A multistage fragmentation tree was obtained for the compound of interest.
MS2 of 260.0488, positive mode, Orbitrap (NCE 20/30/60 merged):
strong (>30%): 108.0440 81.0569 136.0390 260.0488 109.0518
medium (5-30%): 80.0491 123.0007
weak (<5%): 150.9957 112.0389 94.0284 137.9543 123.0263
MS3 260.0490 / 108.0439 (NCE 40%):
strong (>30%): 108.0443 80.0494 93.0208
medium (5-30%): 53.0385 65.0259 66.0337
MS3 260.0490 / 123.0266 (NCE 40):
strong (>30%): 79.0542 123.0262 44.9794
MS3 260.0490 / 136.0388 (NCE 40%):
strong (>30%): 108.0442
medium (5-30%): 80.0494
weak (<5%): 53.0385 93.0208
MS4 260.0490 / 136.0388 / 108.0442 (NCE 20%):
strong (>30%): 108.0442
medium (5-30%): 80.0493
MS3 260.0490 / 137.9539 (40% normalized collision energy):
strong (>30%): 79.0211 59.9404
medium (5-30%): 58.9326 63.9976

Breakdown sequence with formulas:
C12H10N3O2S+, minus C6H4N2OS gives C6H6NO+
adduct: [M+H]+
formula: C12H9N3O2S
smiles: Cn1c(-c2nc(-c3ccsc3)no2)cccc1=O
